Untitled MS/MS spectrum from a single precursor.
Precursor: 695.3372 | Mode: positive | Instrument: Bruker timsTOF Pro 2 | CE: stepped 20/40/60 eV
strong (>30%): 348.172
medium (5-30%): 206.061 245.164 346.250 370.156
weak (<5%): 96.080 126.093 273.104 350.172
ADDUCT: [2M+H]+
FORMULA: C18H22FN3O3
SMILES: CN1CCOC2CN(C(=O)c3cc(N4CCCC4=O)ccc3F)CC21
